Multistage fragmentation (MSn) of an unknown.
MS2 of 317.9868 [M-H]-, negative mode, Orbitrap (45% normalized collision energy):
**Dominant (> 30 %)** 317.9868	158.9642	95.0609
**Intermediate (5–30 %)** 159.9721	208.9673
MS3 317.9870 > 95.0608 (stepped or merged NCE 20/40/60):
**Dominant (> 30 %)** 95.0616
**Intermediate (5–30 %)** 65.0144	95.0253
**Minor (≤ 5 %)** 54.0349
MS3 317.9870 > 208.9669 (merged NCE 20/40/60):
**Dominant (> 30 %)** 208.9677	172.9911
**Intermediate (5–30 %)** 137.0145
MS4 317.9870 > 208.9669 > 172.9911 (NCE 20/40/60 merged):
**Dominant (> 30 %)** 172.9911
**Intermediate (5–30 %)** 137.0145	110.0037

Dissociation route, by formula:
C11H10Cl2N3O2S- -(C6H3Cl2NO2S)-> C5H7N2-
formula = C11H11Cl2N3O2S
smiles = n1c(C)c(S(=O)(=O)Nc2ccc(Cl)c(Cl)c2)cn1C
